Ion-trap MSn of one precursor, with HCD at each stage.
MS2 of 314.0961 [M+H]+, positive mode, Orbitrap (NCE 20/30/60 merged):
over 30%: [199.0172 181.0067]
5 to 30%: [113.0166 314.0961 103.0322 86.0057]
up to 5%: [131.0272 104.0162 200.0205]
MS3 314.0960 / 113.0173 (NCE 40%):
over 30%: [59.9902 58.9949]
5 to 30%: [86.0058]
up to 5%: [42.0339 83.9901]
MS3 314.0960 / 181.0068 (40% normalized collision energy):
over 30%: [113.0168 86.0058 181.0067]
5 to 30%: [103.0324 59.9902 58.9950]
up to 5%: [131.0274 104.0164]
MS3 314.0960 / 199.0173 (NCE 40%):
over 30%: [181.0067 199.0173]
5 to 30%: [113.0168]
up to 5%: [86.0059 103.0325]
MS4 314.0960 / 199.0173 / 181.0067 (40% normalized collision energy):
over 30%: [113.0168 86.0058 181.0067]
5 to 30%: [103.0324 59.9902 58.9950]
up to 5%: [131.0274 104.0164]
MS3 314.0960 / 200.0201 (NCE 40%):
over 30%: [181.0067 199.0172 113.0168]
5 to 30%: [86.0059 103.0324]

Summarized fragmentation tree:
C16H16N3O2S+, minus C12H11NO2 gives C4H5N2S+
C16H16N3O2S+, minus C9H11N gives C7H5N2O2S+
Question: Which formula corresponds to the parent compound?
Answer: C16H15N3O2S
Question: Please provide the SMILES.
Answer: CC1Cc2ccccc2N1C(=O)c1cnc2n(c1=O)CCS2
